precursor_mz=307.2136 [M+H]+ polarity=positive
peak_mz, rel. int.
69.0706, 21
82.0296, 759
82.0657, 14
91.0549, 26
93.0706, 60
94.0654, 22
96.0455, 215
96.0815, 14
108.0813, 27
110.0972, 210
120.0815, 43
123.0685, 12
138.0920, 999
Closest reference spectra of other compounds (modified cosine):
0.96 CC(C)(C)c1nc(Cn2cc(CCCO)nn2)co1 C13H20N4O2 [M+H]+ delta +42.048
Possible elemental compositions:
C9H26N10S (+0.2 ppm), C16H26N4O2 (+2.4 ppm), C14H31N2O3P (-3.0 ppm), C11H27ClN8 (+5.2 ppm), C9H23FN10O (+7.5 ppm); 11 CHNOPSFCl formulas within 10 ppm
Give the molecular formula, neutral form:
C16H26N4O2
Fragment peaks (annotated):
138.0920 C8H12NO+; 120.0815 C8H10N+; 110.0972 C7H12N+; 82.0296 C4H4NO+
2D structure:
CC(C)(C)c1nc(Cn2cc(CC(O)C(C)(C)C)nn2)co1
MS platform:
Bruker timsTOF Pro 2
Energy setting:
40 eV
Collision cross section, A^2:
182.4
